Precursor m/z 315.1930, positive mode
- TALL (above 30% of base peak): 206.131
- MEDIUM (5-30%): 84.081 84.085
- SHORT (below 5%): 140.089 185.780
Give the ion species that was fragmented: [M+H]+. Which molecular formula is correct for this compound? C16H22N6O. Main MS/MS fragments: 206.131 C11H16N3O+; 84.081 C5H10N+. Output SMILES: Cn1cc(CC(=O)N2CCCC2Cn2cc(C3CC3)nn2)cn1. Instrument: Bruker timsTOF Pro 2. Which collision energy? 40 eV. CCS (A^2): 166.8.
